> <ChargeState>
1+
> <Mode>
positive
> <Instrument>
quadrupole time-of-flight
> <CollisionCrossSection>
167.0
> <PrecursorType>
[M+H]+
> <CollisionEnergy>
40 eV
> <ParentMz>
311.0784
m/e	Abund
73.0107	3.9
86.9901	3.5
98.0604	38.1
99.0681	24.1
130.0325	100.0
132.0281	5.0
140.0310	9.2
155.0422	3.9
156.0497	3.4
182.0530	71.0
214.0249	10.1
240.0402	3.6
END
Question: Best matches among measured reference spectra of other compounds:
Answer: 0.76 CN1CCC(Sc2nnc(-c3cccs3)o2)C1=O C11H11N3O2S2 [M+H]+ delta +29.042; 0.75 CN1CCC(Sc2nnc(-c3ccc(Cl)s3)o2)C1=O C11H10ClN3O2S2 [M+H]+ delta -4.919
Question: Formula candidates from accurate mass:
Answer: C8H16ClN6O3P (+0.4 ppm), C13H12F2N4OS (+3.7 ppm), C11H16ClFN2O5 (-6.6 ppm), C7H15Cl2F3N6 (+7.7 ppm), C12H11F5N2O2 (-9.5 ppm); 64 CHNOPSFCl formulas within 10 ppm
Question: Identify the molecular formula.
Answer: C13H12F2N4OS
Question: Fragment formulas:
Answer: 182.0530 C8H6F2N3+; 130.0325 C5H8NOS+; 98.0604 C5H8NO+
Question: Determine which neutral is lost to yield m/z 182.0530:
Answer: C5H7NOS
Question: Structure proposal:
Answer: CN1CCC(Sc2n[nH]c(-c3cc(F)cc(F)c3)n2)C1=O
Question: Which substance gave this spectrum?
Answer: 3-{[5-(3,5-difluorophenyl)-1H-1,2,4-triazol-3-yl]sulfanyl}-1-methylpyrrolidin-2-one
